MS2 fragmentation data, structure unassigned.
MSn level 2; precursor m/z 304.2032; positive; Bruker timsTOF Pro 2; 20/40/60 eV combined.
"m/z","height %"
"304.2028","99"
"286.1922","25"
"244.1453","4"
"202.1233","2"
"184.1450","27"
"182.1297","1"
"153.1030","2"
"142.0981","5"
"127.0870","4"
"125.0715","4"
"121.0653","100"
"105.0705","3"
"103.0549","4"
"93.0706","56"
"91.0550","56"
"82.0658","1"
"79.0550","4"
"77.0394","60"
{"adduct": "[M+H]+", "neutral_mass": "303.1947", "precursor_ion": "C17H26N3O2+", "fragments": "184.1450 C9H18N3O+; 121.0653 C8H9O+; 93.0706 C7H9+; 91.0550 C7H7+; 77.0394 C6H5+", "diagnostic_ions": "91.0550 = benzyl/tropylium, 77.0394 = phenyl", "formula": "C17H25N3O2", "rdbe": "7", "groups": "alcohol, tertiary amine, urea, benzene ring, piperidine", "smiles": "CC(C)N1C(=O)NC2CN(Cc3ccc(CO)cc3)CCC21", "name": "(3aR,7aS)-5-{[4-(hydroxymethyl)phenyl]methyl}-1-(propan-2-yl)-octahydro-1H-imidazo[4,5-c]pyridin-2-one"}
